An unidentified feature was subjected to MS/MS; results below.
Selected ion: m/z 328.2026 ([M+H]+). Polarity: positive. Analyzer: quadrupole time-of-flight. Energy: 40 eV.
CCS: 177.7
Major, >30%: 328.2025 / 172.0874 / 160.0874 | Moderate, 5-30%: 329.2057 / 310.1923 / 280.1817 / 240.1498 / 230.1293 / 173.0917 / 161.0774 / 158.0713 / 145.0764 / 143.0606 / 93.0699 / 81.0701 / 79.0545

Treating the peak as [M+H]+ leaves a neutral of 328.2026 - 1.0073 = 327.1953 Da.
Searched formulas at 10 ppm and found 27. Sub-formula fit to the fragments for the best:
C10H27FN7O2P +1.6 ppm, 82%
C19H25N3O2 +2.0 ppm, 86%
C9H23F2N9O2 +3.2 ppm, 69%
C16H26F5N -9.8 ppm, 50%
best_formula=C19H25N3O2 ppm_error=+2.0 rdbe=9
The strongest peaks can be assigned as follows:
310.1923 C19H24N3O+, loss of water (H2O)
240.1498 C15H18N3+, loss of C4H8O2
230.1293 C13H16N3O+, loss of C6H10O
172.0874 C10H10N3+, loss of C9H16O2
160.0874 C9H10N3+, loss of C10H16O2
Solution: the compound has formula C19H25N3O2 and SMILES c1(N2CCCC2C2COCCC2(C)O)ncnc2cccc(C)c12.
Alternative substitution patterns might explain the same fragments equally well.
